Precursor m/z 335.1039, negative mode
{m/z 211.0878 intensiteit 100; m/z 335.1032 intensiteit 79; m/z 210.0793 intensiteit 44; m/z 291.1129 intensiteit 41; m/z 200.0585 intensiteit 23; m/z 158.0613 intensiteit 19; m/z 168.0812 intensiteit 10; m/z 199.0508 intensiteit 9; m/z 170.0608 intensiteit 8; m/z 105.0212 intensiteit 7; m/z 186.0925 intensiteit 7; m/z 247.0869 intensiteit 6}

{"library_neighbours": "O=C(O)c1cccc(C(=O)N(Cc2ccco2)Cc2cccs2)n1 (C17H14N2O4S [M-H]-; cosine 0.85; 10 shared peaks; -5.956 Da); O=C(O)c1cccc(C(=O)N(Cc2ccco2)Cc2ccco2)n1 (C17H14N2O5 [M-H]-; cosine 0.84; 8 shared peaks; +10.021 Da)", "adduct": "[M-H]-", "neutral_mass": "336.1110", "candidate_formulas": "C19H16N2O4 (+0.5 ppm), C12H21F4O4P (-0.5 ppm), C14H19F3N2O2S (-2.3 ppm), C9H22FN2O8P (+4.2 ppm); 84 CHNOPSFCl formulas within 10 ppm", "formula": "C19H16N2O4", "precursor_ion": "C19H15N2O4-", "fragments": "291.1129 C18H15N2O2-; 211.0878 C13H11N2O-; 200.0585 C11H8N2O2-; 199.0508 C11H7N2O2-; 186.0925 C12H12NO-; 168.0812 C12H10N-", "smiles": "O=C(O)c1cccc(C(=O)N(Cc2ccccc2)Cc2ccco2)n1", "instrument": "Bruker timsTOF Pro 2", "collision_energy": "stepped 20/40/60 eV", "ccs": "195.2"}
